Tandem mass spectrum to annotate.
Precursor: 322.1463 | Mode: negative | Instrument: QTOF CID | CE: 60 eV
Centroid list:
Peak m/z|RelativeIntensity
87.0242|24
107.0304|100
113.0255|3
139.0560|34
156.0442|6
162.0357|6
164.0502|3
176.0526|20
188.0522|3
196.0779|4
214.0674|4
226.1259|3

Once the [M-H]- adduct is accounted for, M = 322.1463 + 1.0073 = 323.1536 Da.
31 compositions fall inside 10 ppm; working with C17H22FNO4 (+0.9 ppm; RDBE 7).
Consistent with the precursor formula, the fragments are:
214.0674 C13H9FNO-, loss of C4H12O3
196.0779 C10H11FNO2-, loss of C7H10O2
188.0522 C11H7FNO-, loss of C6H14O3
176.0526 C10H7FNO-, loss of C7H14O3
162.0357 C9H5FNO-, loss of C8H16O3
156.0442 C10H6NO-, loss of C7H15FO3
139.0560 C8H8FO-, loss of C9H13NO3
107.0304 C7H4F-, loss of C10H17NO4
87.0242 C7H3-, loss of C10H18FNO4
Matched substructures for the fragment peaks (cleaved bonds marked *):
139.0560 *c1ccc(F)c(COC)c1
107.0304 *Cc1cc(*)ccc1F
What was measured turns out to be COCc1cc(C(=O)N2CCCC(CCC(=O)O)C2)ccc1F, i.e. C17H22FNO4.
